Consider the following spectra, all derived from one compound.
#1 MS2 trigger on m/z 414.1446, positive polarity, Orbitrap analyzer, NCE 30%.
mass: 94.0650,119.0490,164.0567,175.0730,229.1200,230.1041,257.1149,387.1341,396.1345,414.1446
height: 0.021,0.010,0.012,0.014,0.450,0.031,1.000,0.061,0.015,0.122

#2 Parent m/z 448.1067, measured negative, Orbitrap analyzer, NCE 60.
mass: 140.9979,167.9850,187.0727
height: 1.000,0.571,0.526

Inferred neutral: 413.1373 from 414.1446 as [M+H]+, 413.1373 from 448.1067 as [M+Cl]-
Best-fit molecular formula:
C19H20ClN7O2
Write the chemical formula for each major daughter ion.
from the [M+H]+ precursor, 257.1149 C12H13N6O+, 229.1200 C11H13N6+
Molecular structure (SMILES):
C1CCC(C(=O)Nc2cc(Cl)ccc2OC)CN1c1cc(-n2cncn2)ncn1
